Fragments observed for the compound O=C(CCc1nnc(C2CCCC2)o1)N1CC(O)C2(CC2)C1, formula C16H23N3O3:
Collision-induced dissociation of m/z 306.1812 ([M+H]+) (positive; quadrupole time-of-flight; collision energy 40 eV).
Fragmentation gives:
67.0550(6) C5H7+ | 72.0455(8) C3H6NO+ | 79.0552(5) C6H7+ | 82.0296(7) C4H4NO+ | 94.0655(17) C6H8N+ | 96.0812(12) C6H10N+ | 97.0406(4) C4H5N2O+ | 100.0398(49) C4H6NO2+ | 123.0918(5) C7H11N2+ | 125.0351(20) C5H5N2O2+ | 165.1032(4) C9H13N2O+ | 193.0979(100) C10H13N2O2+
